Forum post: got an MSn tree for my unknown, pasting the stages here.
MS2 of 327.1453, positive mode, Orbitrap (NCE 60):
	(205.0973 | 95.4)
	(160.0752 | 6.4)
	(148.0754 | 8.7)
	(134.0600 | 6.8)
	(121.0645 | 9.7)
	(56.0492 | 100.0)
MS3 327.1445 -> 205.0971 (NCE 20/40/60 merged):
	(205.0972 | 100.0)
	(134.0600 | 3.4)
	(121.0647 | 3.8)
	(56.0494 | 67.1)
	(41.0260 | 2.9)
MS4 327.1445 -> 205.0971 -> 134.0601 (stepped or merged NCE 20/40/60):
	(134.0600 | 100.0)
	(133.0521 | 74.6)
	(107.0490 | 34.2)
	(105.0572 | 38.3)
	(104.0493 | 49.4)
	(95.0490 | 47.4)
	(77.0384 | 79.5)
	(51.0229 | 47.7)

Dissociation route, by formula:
C17H19N4O3+ -(C6H6N2O)-> C11H13N2O2+ -(C3H5NO)-> C8H8NO+
Ionization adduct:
[M+H]+
Molecular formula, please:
C17H18N4O3
Propose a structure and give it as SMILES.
COc1ccccc1N1CCN(CC(=O)Nc2cccnc2)C1=O
